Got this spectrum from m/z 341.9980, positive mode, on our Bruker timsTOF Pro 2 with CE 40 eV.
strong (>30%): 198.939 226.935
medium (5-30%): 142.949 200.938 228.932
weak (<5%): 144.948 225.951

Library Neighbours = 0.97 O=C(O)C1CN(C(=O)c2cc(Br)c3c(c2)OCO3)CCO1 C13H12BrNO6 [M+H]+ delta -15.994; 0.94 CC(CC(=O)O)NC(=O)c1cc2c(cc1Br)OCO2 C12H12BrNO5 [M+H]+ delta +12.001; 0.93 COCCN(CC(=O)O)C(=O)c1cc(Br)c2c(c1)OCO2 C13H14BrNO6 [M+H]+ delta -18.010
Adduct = [M+H]+
Formula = C13H12BrNO5
Precursor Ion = C13H13BrNO5+
Groups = lactone, amide, benzene ring, aryl bromide
Smiles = CC1(NC(=O)c2cc(Br)c3c(c2)OCO3)CCOC1=O
